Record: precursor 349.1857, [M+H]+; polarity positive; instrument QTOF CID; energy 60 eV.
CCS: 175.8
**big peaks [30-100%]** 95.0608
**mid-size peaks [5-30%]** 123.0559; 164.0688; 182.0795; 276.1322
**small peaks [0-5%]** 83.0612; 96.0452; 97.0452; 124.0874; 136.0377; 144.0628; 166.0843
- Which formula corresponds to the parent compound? C15H23F3N4O2
- Predicted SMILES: CN(C)C(C(=O)N1CCC(CO)(C(F)(F)F)CC1)c1cncn1C
